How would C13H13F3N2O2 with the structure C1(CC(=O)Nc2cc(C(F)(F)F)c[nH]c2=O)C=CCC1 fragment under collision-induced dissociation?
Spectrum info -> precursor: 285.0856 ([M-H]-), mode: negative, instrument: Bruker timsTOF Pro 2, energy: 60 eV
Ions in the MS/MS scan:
157.022 | 100 / 137.016 | 17 / 89.015 | 16 / 89.999 | 15 / 177.028 | 14 / 117.010 | 10 / 148.025 | 4 / 82.009 | 3 / 82.012 | 3 / 176.019 | 3
CCS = 164.1
